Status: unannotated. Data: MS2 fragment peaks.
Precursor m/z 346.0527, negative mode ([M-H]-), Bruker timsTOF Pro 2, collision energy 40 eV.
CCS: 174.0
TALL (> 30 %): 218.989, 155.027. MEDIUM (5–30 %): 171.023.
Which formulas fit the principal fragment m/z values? 218.989 C8H8ClO3S-, 155.027 C8H8ClO-
Mass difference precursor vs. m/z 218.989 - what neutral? C6H9NO2
What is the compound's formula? C14H18ClNO5S
DBE: 6
Functional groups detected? carboxylic acid, methoxy, sulfonamide, benzene ring, piperidine, aryl chloride
Deduced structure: COCc1cc(Cl)cc(S(=O)(=O)N2CCCCC2C(=O)O)c1
